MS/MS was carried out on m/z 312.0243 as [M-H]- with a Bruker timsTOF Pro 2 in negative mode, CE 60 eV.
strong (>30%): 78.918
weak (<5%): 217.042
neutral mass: 313.0314
formula: C13H16BrNO3
fragments: 78.918 Br-
diagnostic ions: 78.918 = bromide
smiles: CC(C(=O)O)N1CCOC(c2ccc(Br)cc2)C1
